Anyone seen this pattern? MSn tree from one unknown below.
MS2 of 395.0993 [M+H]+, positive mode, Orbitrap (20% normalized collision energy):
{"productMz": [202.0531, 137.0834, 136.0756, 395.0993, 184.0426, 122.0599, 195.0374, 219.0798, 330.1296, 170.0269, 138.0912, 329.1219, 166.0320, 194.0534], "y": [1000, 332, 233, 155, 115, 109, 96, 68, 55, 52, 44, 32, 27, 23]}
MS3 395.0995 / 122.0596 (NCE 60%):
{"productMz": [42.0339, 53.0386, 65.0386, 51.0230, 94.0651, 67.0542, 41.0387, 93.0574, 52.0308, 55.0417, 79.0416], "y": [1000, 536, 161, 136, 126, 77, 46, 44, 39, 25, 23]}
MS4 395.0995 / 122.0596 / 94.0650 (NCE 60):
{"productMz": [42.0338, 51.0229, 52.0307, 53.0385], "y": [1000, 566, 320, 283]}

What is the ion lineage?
C14H18F3N4O4S+, minus C7H10F3N3O3S gives C7H8NO+, minus CO gives C6H8N+
formula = C14H17F3N4O4S
smiles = CNC(=O)C1CCS(=O)(=O)C12CN(C(=O)c1n[nH]c(C(F)(F)F)c1C)C2
